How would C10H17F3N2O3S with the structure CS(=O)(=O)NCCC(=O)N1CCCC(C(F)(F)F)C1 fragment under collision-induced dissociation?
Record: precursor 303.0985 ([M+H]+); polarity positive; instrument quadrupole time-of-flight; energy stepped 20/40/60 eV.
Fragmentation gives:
S (> 30 %): 154.085 [C6H11F3N+],303.099 [C10H18F3N2O3S+]. M (5–30 %): 108.012 [C2H6NO2S+],150.023 [C4H8NO3S+],208.095 [C9H13F3NO+],117.051 [C6H7F2+],97.045 [C6H6F+],180.064 [C7H9F3NO+].
Collision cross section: 158.2
